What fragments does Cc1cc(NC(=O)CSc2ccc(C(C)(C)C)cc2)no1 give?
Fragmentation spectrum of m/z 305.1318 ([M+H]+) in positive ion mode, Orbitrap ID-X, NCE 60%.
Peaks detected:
41.0387 2
44.0496 22
44.9795 7
55.0180 4
56.0495 3
57.0700 54
71.0605 5
72.0445 16
99.0555 100
123.0267 26
151.0217 2
